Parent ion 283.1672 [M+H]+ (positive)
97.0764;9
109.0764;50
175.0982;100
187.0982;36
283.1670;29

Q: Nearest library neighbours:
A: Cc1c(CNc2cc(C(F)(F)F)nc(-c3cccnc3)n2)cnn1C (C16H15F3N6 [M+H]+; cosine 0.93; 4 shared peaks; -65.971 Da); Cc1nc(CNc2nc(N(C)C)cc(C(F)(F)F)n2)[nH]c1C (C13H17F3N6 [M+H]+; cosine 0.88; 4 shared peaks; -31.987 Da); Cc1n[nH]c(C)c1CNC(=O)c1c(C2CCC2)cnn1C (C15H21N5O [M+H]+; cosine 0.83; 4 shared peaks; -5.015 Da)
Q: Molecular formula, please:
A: C15H18N6
Q: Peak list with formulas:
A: 187.0982 C10H11N4+, 175.0982 C9H11N4+, 109.0764 C6H9N2+, 97.0764 C5H9N2+
Q: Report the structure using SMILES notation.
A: Cc1n[nH]c(C)c1CNc1cccc(-c2ncn(C)n2)c1
Q: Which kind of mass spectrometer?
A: Bruker timsTOF Pro 2
Q: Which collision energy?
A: 20 eV
Q: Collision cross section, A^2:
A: 163.3
